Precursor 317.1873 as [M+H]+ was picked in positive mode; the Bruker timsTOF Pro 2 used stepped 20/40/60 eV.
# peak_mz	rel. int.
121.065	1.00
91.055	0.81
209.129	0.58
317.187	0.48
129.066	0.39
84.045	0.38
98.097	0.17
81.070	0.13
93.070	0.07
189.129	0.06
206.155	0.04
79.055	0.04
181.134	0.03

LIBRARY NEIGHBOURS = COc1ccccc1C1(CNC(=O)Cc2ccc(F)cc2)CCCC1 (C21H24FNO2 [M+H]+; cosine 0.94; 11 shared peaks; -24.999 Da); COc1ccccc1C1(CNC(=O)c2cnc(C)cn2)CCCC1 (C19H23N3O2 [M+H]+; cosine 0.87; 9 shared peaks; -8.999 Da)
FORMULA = C18H24N2O3
FRAGMENTS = 209.129 C11H17N2O2+, 129.066 C5H9N2O2+, 121.065 C8H9O+, 98.097 C6H12N+, 93.070 C7H9+, 91.055 C7H7+, 84.045 C4H6NO+, 81.070 C6H9+
SMILES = COc1ccccc1C1(CNC(=O)C2CCC(=O)N2)CCCC1
